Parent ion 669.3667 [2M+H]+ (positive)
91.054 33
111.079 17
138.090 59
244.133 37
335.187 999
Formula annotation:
C20H22N4O
Write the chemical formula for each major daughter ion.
335.187 C20H23N4O+; 91.054 C7H7+
Structure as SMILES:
Cc1nnc2n1CCN(Cc1ccc(OCc3ccccc3)cc1)C2
Instrument:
Bruker timsTOF Pro 2
Collision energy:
stepped 20/40/60 eV
CCS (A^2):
264.6
